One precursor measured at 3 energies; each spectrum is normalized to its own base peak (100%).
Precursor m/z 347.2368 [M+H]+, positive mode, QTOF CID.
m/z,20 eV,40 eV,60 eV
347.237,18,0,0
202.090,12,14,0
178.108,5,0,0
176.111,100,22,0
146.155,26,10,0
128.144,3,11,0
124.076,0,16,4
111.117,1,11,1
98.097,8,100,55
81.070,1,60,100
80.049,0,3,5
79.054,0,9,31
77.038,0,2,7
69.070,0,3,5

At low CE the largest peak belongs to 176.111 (C8H18NOS+); by high CE, 81.070 (C6H9+) is largest.
1. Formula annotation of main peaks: 202.090 C9H16NO2S+, 176.111 C8H18NOS+, 146.155 C8H20NO+, 128.144 C8H18N+, 124.076 C7H10NO+, 111.117 C8H15+, 98.097 C6H12N+, 81.070 C6H9+
2. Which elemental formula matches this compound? C17H34N2O3S
3. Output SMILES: CCS(=O)C1CCCCC1NC(=O)NCC(C)(C)C(O)C(C)C
